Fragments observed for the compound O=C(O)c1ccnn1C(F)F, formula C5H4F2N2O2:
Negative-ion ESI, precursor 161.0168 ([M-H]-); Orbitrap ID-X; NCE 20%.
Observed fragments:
50.0031:11 [C3N-], 70.0094:9, 90.0156:41, 117.0265:100 [C4H3F2N2-], 161.0160:7
